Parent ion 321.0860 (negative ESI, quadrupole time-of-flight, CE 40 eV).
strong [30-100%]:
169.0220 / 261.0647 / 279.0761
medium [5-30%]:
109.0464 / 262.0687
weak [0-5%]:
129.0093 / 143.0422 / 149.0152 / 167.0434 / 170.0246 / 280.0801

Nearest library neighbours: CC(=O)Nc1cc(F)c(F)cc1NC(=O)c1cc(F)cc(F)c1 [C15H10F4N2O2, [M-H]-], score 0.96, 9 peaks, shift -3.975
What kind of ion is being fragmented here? [M-H]-
Elemental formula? C16H13F3N2O2
Detected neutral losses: C2H2O (ketene) to 279.0761
Count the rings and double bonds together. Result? 10
Q: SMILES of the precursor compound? CC(=O)Nc1cc(F)c(F)cc1NC(=O)c1ccc(F)cc1C
Compound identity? N-(2-acetamido-4,5-difluorophenyl)-4-fluoro-2-methylbenzamide
